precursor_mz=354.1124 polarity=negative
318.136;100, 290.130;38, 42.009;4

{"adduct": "[M+Cl]-", "neutral_mass": "319.1433", "formula": "C18H17N5O", "fragments": "318.136 C18H16N5O-", "neutral_losses": "ClH (hydrogen chloride) to 318.136", "smiles": "COc1ccc(-n2nnnc2-c2c[nH]c3c(C)c(C)ccc23)cc1", "name": "3-[1-(4-methoxyphenyl)-1H-tetraazol-5-yl]-6,7-dimethyl-1H-indole", "instrument": "Orbitrap ID-X", "collision_energy": "20% (normalized)"}
